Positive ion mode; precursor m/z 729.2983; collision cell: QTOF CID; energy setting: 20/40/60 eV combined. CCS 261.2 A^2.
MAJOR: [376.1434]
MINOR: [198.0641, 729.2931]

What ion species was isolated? [2M+Na]+
Monoisotopic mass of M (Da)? 353.1540
Provide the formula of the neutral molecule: C20H20FN3O2
Major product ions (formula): 376.1434 C20H20FN3NaO2+
Elucidated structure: Cc1nc(C(=O)NC2(c3ccc(F)cc3)CCOCC2)c2ccccn12
